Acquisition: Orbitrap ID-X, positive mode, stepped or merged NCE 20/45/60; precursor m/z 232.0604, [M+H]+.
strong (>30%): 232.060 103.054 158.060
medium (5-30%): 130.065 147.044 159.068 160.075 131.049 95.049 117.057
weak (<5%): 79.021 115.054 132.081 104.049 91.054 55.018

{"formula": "C12H9NO4", "fragments": "160.075 C10H10NO+; 159.068 C10H9NO+; 158.060 C10H8NO+; 130.065 C9H8N+; 103.054 C8H7+", "smiles": "O=C(O)c1cc(-c2ccc3c(c2)CCO3)on1"}
